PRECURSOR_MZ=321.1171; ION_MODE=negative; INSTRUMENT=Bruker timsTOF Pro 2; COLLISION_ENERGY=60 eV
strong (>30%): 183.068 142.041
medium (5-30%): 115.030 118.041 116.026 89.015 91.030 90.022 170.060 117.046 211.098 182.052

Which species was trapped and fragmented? [M-H]-. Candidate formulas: C15H16F2N4O2 (+0.8 ppm), C20H19ClN2 (+2.2 ppm), C18H18N4S (-2.6 ppm); 53 CHNOPSFCl formulas within 10 ppm. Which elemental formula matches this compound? C15H16F2N4O2. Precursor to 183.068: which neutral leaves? C5H8F2O2. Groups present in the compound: carboxylic acid, pyrazole, pyrimidine. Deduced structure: CC(C)c1nc(C=Cc2cnn(CC(F)F)c2)ncc1C(=O)O.
